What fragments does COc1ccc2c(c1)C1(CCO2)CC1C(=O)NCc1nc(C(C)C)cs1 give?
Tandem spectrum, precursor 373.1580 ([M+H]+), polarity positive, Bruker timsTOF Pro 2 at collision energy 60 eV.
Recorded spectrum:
[pic 91.055 / 31, pic 115.055 / 25, pic 118.042 / 24, pic 121.065 / 23, pic 124.052 / 25, pic 128.063 / 65, pic 129.070 / 49, pic 131.050 / 44, pic 140.054 / 31, pic 144.058 / 32, pic 145.065 / 35, pic 146.073 / 37, pic 147.045 / 29, pic 157.065 / 25, pic 159.045 / 48, pic 161.060 / 95, pic 168.057 / 32, pic 173.061 / 59, pic 174.068 / 100, pic 184.053 / 28]
